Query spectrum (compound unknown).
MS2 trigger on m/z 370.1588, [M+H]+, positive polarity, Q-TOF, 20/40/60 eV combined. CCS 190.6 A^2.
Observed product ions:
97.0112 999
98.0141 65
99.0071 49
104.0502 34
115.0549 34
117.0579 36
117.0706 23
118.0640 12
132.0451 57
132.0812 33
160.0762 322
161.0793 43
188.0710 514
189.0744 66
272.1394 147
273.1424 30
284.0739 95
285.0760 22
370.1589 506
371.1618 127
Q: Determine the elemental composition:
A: C20H23N3O2S
Q: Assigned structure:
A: O=C(c1cccc(N2CCCC2=O)c1)N1CCN(Cc2ccsc2)CC1
Q: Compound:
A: 1-(3-{4-[(thiophen-3-yl)methyl]piperazine-1-carbonyl}phenyl)pyrrolidin-2-one
